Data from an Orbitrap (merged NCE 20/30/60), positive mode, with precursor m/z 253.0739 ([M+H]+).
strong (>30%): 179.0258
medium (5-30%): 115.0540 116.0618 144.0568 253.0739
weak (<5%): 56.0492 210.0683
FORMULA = C12H13ClN2O2
SMILES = CN1C(=O)NC2CC1(C)Oc1ccc(Cl)cc12
NAME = 4-chloro-9,10-dimethyl-8-oxa-10,12-diazatricyclo[7.3.1.0,2,7]trideca-2,4,6-trien-11-one
